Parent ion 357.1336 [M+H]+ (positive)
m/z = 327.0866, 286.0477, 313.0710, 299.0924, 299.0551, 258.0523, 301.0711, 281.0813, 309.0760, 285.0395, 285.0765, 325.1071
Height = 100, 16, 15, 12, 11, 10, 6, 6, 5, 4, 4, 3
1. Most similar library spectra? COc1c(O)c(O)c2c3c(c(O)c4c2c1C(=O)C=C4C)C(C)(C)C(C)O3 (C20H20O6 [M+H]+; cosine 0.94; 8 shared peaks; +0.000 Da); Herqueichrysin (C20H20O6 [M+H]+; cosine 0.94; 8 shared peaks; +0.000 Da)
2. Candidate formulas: C20H20O6 (+0.9 ppm), C14H26Cl2N2O4 (-1.8 ppm), C14H21N4O5P (+3.8 ppm), C12H23F2N4O2PS (+4.4 ppm); 42 CHNOPSFCl formulas within 5 ppm
3. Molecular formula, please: C20H20O6
4. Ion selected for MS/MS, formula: C20H21O6+
5. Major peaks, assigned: 327.0866 C18H15O6+; 313.0710 C17H13O6+; 301.0711 C16H13O6+; 299.0924 C17H15O5+; 299.0551 C16H11O6+; 286.0477 C15H10O6+; 281.0813 C17H13O4+; 258.0523 C14H10O5+
6. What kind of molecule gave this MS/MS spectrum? Phenalenones
7. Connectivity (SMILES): COC1=C(O)c2c(O)c3c(c4c(C)cc(O)c(c24)C1=O)OC(C)C3(C)C
8. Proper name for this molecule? (+/-)-Deoxyherqueinone
9. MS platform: Orbitrap ID-X
10. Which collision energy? 60% (normalized)
